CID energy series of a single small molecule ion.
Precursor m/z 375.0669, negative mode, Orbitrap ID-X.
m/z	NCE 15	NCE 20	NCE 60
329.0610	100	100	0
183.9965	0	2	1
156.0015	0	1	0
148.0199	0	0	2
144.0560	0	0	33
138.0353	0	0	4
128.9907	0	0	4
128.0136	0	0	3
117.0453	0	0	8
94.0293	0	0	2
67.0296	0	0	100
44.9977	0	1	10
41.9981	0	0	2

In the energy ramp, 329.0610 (C16H11ClFN4O-) starts as the base peak and 67.0296 (C3H3N2-) ends as it.
What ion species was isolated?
[M+HCOO]-
Product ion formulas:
329.0610 C16H11ClFN4O-, 144.0560 C8H6N3-, 67.0296 C3H3N2-
Elemental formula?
C16H12ClFN4O
Report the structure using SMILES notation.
O=C(NCc1ccc(F)c(Cl)c1)c1ccc(-n2cccn2)nc1
